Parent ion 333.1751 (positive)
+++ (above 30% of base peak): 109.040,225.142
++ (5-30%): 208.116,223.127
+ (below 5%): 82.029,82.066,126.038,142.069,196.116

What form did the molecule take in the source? [M+H]+. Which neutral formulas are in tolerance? C17H24N4OS (+2.2 ppm), C22H21FN2 (-3.2 ppm), C9H23ClF2N8O (+8.1 ppm); 35 CHNOPSFCl formulas within 10 ppm. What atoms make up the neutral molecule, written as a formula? C17H24N4OS. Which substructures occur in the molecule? amide; piperidine; pyrazole; thiazole. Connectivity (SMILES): Cc1[nH]ncc1C(=O)N1CCC(c2nc(C(C)(C)C)cs2)CC1. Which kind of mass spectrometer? Bruker timsTOF Pro 2. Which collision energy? 40 eV. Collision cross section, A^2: 177.3.
